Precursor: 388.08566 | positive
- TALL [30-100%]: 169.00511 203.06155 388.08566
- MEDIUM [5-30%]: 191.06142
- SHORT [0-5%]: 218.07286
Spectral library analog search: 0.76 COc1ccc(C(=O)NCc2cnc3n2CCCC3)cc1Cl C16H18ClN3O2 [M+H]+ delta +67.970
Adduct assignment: [M+H]+
Proposed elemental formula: C19H15ClFN3O3
Propose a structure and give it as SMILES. C1Cc2nc3ccc(F)cn3c(=O)c2CN1C(=O)c1cc(Cl)ccc1OC
Instrument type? Orbitrap ID-X
Energy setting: NCE 20
